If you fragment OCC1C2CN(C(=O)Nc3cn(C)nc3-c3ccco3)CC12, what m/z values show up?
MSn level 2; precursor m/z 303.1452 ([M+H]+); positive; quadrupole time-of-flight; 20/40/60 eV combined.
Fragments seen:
Ion at 79.055, int. 167 | Ion at 93.046, int. 151 | Ion at 96.081, int. 157 | Ion at 114.092, int. 187 | Ion at 121.040, int. 163 | Ion at 162.067, int. 199 | Ion at 190.062, int. 811 | Ion at 303.146, int. 999
